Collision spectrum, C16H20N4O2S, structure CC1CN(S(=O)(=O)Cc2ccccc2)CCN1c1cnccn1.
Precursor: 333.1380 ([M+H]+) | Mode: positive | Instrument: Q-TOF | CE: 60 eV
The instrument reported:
|peak_mz|rel. int.|Annotation|
|:---|:---|:---|
|134.0720|16|C7H8N3+|
|122.0718|30|C6H8N3+|
|120.0563|43|C6H6N3+|
|108.0561|25|C5H6N3+|
|95.0607|18|C5H7N2+|
|91.0548|100|C7H7+|
|81.0456|17|C4H5N2+|
|80.0376|17|C4H4N2+|
CCS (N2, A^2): 174.6
